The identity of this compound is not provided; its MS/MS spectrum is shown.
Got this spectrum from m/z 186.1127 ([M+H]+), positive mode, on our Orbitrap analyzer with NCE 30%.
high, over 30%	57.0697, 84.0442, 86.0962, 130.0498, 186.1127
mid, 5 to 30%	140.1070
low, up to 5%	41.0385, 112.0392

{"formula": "C9H15NO3", "smiles": "CC(C)CN1CC(C(=O)O)CC1=O"}
